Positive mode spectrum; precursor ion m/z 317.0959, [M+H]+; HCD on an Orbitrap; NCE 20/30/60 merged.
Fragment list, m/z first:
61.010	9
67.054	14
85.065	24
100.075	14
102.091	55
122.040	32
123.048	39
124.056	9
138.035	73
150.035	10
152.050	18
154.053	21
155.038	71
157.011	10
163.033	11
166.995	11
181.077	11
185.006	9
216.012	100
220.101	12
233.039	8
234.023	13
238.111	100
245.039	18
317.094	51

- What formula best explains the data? C13H17FN2O4S
- Report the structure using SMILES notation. CS(=O)(=O)Nc1ccc(F)cc1C(=O)NC1CCOCC1
